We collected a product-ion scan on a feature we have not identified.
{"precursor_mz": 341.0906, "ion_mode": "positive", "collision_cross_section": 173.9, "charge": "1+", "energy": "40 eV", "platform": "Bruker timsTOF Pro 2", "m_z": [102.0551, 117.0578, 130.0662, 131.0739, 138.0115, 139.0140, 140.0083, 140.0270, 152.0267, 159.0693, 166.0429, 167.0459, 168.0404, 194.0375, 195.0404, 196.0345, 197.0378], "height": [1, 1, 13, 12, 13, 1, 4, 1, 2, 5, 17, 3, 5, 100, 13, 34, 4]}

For [M+H]+ the neutral molecule weighs 341.0906 - 1.0073 = 340.0833.
Mass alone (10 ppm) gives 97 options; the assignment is C15H17ClN2O5, error +2.1 ppm, RDBE 8.
Working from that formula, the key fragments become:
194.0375 C10H9ClNO+, loss of C5H9NO4
166.0429 C9H9ClN+, loss of C6H9NO5
138.0115 C7H5ClN+, loss of C8H13NO5
131.0739 C9H9N+, loss of C6H9ClNO5
130.0662 C9H8N+, loss of C6H10ClNO5
The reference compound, COC(C)(C(=O)O)C(=O)NC1CC(=O)N(c2ccccc2Cl)C1, has the formula C15H17ClN2O5.
